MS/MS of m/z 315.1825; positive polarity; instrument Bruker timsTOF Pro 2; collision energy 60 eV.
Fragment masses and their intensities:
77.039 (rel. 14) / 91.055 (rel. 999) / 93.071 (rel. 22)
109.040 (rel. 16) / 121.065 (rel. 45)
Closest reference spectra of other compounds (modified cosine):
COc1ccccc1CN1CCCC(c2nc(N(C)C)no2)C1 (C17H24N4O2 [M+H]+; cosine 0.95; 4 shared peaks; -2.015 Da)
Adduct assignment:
[M+H]+
Formula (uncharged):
C17H22N4O2
Formula, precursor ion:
C17H23N4O2+
Key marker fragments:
91.055 = benzyl/tropylium
In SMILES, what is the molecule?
COc1ccccc1CN1CCN(C(=O)c2cc(C)n[nH]2)CC1
